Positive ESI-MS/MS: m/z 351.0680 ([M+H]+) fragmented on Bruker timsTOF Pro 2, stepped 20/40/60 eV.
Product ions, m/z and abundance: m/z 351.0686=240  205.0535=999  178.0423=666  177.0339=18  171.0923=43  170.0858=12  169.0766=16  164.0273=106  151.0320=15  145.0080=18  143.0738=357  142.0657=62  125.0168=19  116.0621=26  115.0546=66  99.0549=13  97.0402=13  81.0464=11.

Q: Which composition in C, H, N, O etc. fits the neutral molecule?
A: C15H15ClN4O2S
Q: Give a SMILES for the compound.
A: Cn1cc(S(=O)(=O)N2CCn3c(cc4ccc(Cl)cc43)C2)cn1
